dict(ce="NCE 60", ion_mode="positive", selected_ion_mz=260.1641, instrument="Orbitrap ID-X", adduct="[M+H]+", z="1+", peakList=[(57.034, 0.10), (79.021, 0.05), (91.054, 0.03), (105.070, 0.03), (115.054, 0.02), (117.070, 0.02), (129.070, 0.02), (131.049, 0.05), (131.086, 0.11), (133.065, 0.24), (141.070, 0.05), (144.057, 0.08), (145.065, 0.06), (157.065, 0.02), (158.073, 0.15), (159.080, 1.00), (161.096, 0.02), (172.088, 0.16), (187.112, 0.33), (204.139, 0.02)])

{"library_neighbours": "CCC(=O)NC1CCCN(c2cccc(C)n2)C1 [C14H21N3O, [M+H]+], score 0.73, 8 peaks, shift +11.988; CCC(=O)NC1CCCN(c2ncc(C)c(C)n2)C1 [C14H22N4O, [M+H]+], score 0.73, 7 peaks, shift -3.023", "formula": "C16H21NO2", "fragments": "187.112 C13H15O+; 159.080 C11H11O+; 133.065 C9H9O+", "diagnostic_ions": "91.054 = benzyl/tropylium", "rdbe": "7", "smiles": "CCC(=O)NCCC1CCc2ccc3c(c21)CCO3", "name": "Ramelteon"}
